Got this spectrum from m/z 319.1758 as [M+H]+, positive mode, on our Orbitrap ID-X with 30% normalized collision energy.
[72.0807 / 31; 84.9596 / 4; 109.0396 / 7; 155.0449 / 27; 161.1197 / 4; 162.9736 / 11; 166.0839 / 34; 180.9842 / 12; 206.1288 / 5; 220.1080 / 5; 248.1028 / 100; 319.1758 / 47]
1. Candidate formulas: C13H26ClF3N2O (-0.2 ppm), C10H23N8O2P (+1.1 ppm), C11H22F4N4O2 (+2.0 ppm), C16H22N4O3 (-2.1 ppm), C16H25ClF2N2 (+3.4 ppm); 13 CHNOPSFCl formulas within 5 ppm
2. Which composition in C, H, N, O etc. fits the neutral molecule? C16H22N4O3
3. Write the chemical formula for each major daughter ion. 248.1028 C12H14N3O3+; 109.0396 C5H5N2O+; 72.0807 C4H10N+
4. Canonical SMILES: COc1cc(C(=O)N2CCCC(C(=O)N3CCCC3)C2)ncn1
